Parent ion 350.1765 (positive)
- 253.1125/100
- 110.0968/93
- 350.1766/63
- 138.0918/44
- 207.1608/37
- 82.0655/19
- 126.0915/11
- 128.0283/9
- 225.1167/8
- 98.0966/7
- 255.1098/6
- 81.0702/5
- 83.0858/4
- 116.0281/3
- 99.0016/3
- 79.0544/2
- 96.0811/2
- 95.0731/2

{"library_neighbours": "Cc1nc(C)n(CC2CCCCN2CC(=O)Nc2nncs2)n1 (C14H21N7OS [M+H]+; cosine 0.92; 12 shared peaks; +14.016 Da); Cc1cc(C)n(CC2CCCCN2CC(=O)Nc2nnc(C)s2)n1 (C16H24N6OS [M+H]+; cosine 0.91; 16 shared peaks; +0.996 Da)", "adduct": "[M+H]+", "neutral_mass": "349.1685", "formula": "C15H23N7OS", "smiles": "Cc1nc(C)n(CC2CCCCN2CC(=O)Nc2nnc(C)s2)n1", "name": "2-{2-[(3,5-dimethyl-1H-1,2,4-triazol-1-yl)methyl]piperidin-1-yl}-N-(5-methyl-1,3,4-thiadiazol-2-yl)acetamide", "instrument": "Bruker timsTOF Pro 2", "collision_energy": "stepped 20/40/60 eV", "ccs": "179.9"}
